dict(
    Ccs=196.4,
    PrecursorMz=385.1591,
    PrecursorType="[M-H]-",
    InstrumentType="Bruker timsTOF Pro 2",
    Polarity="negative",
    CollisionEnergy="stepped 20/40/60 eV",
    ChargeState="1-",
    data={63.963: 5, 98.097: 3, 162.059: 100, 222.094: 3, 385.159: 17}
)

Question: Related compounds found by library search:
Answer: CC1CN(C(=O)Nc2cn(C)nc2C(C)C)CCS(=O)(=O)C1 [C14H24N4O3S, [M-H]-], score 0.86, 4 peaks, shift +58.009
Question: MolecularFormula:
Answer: C21H26N2O3S
Question: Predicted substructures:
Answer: sulfone, urea, benzene ring
Question: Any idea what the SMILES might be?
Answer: C1C(C)CN(C(=O)NCc2ccc(-c3ccccc3)c(C)c2)CCS1(=O)=O
